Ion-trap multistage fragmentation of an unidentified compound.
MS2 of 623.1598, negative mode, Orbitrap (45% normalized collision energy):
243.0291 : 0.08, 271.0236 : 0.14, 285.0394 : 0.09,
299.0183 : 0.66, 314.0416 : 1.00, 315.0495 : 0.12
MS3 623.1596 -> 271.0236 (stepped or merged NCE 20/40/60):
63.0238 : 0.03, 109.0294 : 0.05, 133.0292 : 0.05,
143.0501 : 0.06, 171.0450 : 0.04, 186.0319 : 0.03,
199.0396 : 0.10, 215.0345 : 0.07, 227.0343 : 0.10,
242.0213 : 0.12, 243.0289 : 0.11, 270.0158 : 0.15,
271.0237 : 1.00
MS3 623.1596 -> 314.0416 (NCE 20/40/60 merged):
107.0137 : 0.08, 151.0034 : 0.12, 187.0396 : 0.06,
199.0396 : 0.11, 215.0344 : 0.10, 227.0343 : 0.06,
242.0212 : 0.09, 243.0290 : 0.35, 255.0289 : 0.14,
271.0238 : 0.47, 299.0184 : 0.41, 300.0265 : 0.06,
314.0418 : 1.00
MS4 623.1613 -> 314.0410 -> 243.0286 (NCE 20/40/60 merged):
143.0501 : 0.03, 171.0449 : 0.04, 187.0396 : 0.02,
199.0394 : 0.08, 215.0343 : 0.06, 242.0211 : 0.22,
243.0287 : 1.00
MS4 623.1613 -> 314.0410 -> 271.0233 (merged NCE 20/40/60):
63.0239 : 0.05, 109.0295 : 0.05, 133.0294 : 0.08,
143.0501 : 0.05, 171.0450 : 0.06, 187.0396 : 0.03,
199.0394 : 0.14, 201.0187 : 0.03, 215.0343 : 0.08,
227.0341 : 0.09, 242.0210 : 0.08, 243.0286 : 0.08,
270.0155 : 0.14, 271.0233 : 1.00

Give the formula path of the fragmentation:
C28H31O16- -(C14H24O10)-> C14H7O6-
C28H31O16- -(C12H21O9)-> C16H10O7- -(C2H3O)-> C14H7O6-
Q: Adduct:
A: [M-H]-
Q: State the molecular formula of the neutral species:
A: C28H32O16
Q: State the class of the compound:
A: Phenylpropanoids and polyketides > Flavonoids > Flavonoid glycosides
Q: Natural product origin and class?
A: Shikimates and Phenylpropanoids; Flavonoids; Flavonols
Q: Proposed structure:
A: O(C)c1cc(-c2oc3cc(O)cc(O)c3c(=O)c2OC2OC(CO)C(O)C(O)C2OC2OC(C)C(O)C(O)C2O)ccc1O
Q: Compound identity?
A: Isorhamnetin 3-neohesperidoside
